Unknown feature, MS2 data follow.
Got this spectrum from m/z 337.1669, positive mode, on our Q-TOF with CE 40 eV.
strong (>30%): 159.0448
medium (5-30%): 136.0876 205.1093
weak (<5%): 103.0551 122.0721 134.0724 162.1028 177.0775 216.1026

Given [M+H]+, one obtains M = 337.1669 - 1.0073 = 336.1596 Da.
Taking C19H20N4O2 from the 41 candidates at 10 ppm (+3.0 ppm error, RDBE 12).
With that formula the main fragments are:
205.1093 C10H13N4O+, loss of C9H8O
159.0448 C10H7O2+, loss of C9H14N4
136.0876 C7H10N3+, loss of C12H11NO2
134.0724 C7H8N3+, loss of C12H13NO2
103.0551 C8H7+, loss of C11H14N4O2
These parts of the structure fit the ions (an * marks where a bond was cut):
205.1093 *C(=O)N1CCCN(c2cccnn2)CC1
159.0448 *C(=O)c1oc2ccccc2c1C
Output: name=1-(3-methyl-1-benzofuran-2-carbonyl)-4-(pyridazin-3-yl)-1,4-diazepane; formula=C19H20N4O2; smiles=Cc1c(C(=O)N2CCCN(c3cccnn3)CC2)oc2ccccc12
